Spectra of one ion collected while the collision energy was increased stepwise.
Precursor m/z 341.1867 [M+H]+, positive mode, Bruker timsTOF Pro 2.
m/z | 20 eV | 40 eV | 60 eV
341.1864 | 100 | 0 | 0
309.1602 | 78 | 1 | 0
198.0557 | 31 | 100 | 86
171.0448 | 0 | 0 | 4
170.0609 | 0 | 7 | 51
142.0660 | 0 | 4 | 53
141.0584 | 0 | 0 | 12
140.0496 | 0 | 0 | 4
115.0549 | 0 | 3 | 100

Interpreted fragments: 309.1602 C19H21N2O2+, 198.0557 C12H8NO2+, 170.0609 C11H8NO+, 142.0660 C10H8N+, 141.0584 C10H7N+
What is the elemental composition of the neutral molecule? C20H24N2O3
Structure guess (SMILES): COCC1CCCCN(C(=O)c2ncccc2Oc2ccccc2)C1
